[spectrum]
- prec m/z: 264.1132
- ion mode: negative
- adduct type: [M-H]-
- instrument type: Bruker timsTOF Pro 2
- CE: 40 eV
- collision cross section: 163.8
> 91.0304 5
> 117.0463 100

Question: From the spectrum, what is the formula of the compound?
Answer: C16H15N3O
Question: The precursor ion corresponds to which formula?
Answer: C16H14N3O-
Question: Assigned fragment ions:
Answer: 117.0463 C7H5N2-
Question: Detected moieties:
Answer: amide; benzene ring; pyridine; imidazole
Question: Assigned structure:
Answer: CCc1ccccc1NC(=O)c1ccc2nccn2c1
